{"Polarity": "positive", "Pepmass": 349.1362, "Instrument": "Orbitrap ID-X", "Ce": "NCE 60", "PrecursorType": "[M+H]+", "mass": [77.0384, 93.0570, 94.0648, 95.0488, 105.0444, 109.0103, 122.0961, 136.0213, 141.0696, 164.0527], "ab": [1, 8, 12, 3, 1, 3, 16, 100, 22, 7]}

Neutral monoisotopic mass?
348.1296
Fragment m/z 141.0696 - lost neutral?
C10H12N2OS
Formula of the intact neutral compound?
C21H20N2OS
Rings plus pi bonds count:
13
Assigned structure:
CCN(C(=S)NC(=O)Cc1cccc2ccccc12)c1ccccc1
What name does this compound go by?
N-ethyl-N'-(1-naphthylacetyl)-N-phenylthiourea
